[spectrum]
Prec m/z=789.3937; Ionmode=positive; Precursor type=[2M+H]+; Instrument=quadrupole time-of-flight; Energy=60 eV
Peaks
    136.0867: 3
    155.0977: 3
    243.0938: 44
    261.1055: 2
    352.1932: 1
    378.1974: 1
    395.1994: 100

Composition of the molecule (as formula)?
C21H23FN6O
Precursor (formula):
C42H47F2N12O2+
Peak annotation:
395.1994 C21H24FN6O+
What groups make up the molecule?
amide; benzene ring; pyrazole; aryl fluoride
What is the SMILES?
Cc1nnc2n1CC(NC(=O)c1nn(-c3cccc(F)c3)c3c1CCCC3)CC2
